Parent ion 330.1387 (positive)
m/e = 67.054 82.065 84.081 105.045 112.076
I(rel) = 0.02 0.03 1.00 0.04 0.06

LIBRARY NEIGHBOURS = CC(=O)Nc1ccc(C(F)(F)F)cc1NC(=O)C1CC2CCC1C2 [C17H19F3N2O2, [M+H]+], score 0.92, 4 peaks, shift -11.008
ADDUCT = [M+H]+
FORMULA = C16H19N5OS
SMILES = C=CCn1c(SCN2CCCCC2=O)nnc1-c1cccnc1
INSTRUMENT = Bruker timsTOF Pro 2
COLLISION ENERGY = 60 eV
CCS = 176.3
